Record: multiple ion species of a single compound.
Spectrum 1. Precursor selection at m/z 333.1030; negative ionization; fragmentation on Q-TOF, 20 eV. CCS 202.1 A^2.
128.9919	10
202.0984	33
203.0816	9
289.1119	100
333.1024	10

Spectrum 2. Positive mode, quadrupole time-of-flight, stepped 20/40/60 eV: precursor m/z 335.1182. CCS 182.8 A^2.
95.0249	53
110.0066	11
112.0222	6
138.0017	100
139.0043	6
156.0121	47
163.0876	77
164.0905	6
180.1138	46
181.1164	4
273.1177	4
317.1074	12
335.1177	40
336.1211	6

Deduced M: 334.1103 from 333.1030 as [M-H]-; 334.1109 from 335.1182 as [M+H]+.
Formula: C15H18N4O3S
Fragments: from the [M+H]+ precursor, 180.1138 C9H14N3O+, 163.0876 C9H11N2O+, 156.0121 C6H6NO2S+, 138.0017 C6H4NOS+, 95.0249 C4H3N2O+
Smiles: O=C(O)c1csc(CCNC(=O)c2ccn(C3CCCC3)n2)n1
